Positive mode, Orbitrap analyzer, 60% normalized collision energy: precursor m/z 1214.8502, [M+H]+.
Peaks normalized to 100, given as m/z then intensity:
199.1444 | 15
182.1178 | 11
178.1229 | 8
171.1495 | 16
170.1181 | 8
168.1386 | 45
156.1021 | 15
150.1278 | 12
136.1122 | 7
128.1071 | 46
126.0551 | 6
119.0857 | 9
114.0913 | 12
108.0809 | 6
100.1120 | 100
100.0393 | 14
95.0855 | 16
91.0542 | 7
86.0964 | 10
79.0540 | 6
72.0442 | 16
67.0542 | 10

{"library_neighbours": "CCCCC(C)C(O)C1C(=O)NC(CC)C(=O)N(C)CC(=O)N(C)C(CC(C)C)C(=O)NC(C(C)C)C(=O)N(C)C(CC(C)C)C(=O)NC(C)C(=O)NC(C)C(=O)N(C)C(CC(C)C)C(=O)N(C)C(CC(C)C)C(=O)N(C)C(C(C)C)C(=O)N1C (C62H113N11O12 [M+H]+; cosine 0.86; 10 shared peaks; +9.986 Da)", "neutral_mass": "1213.8414", "formula": "C63H111N11O12", "fragments": "95.0855 C7H11+, 86.0964 C5H12N+, 67.0542 C5H7+", "name": "Voclosporin", "smiles": "C=CC=CCC(C)C(O)C1C(=O)NC(CC)C(=O)N(C)CC(=O)N(C)C(CC(C)C)C(=O)NC(C(C)C)C(=O)N(C)C(CC(C)C)C(=O)NC(C)C(=O)NC(C)C(=O)N(C)C(CC(C)C)C(=O)N(C)C(CC(C)C)C(=O)N(C)C(C(C)C)C(=O)N1C"}
